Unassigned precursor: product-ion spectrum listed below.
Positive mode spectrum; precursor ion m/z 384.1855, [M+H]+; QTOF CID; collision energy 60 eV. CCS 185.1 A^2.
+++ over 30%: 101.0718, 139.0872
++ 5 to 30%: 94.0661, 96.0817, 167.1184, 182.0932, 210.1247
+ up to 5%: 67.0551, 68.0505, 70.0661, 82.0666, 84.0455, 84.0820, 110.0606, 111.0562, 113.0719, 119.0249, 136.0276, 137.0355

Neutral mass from [M+H]+: 384.1855 - 1.0073 = 383.1782 Da.
64 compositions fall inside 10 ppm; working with C17H23F2N5O3 (+3.5 ppm; RDBE 8).
Observed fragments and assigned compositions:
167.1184 C9H15N2O+, loss of C8H9F2N3O2
101.0718 C4H9N2O+, loss of C13H15F2N3O2
96.0817 C6H10N+, loss of C11H14F2N4O3
84.0455 C4H6NO+, loss of C13H18F2N4O2
Substructures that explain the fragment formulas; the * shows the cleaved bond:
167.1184 *CCC(CC*)N1CCCNC1=O
101.0718 *N1CCCNC1=O
84.0455 *CCCNC(*)=O
We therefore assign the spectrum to O=C(Nc1cccnc1OCC(F)F)N1CCC(N2CCCNC2=O)CC1, a compound of formula C17H23F2N5O3.
